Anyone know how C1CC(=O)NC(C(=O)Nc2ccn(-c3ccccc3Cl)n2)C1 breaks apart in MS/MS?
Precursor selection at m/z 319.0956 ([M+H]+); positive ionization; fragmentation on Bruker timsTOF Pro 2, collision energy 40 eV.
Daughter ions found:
m/z	intensidad	asignación
70.0658	74	C4H8N+
98.0600	786	C5H8NO+
131.0619	78
132.0689	50
159.0772	77	C9H9N3+
159.0810	67
167.0375	43
194.0480	1000	C9H9ClN3+
220.0655	55	C11H11ClN3+
246.0774	43	C13H13ClN3+
Collision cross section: 174.5
